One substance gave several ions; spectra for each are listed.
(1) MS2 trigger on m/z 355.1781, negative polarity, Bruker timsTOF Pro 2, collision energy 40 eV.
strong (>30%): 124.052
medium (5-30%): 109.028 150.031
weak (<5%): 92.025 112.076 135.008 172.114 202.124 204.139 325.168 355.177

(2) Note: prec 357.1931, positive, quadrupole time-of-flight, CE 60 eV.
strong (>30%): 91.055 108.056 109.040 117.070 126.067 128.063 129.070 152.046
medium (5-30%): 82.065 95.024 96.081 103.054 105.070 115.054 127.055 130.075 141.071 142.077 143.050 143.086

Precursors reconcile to 356.1854 from 355.1781 as [M-H]-, 356.1858 from 357.1931 as [M+H]+.
What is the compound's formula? C19H24N4O3. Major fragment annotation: from the [M-H]- precursor, 202.124 C13H16NO-, 150.031 C6H4N3O2-, 124.052 C5H6N3O-, 112.076 C6H10NO-. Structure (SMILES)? COc1nccc(NC(=O)N2CCCC(CO)(Cc3ccccc3)C2)n1.
